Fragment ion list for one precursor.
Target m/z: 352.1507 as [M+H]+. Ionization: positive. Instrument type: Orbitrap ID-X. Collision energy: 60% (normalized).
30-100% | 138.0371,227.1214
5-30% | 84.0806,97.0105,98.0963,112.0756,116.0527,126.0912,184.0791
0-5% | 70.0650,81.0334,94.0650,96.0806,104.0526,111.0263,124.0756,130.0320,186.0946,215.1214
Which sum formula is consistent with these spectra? C17H25N3OS2. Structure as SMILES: O=C(C1CCCN(Cc2nc3c(s2)CCC3)C1)N1CCSCC1.
